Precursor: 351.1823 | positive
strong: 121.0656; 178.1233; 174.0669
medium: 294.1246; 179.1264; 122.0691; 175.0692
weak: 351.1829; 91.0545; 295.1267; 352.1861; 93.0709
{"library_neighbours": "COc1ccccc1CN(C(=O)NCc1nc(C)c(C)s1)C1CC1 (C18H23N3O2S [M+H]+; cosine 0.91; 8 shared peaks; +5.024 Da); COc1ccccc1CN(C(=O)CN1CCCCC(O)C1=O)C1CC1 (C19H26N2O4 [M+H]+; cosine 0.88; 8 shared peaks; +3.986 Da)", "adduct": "[M+H]+", "formula": "C20H22N4O2", "fragments": "294.1246 C17H16N3O2+, 178.1233 C11H16NO+, 174.0669 C9H8N3O+, 121.0656 C8H9O+, 91.0545 C7H7+", "diagnostic_ions": "91.0545 = benzyl/tropylium", "smiles": "COc1ccccc1CN(Cc1c(O)nnn1-c1ccccc1)C1CC1", "instrument": "Bruker timsTOF Pro 2", "collision_energy": "20 eV", "ccs": "176.8"}
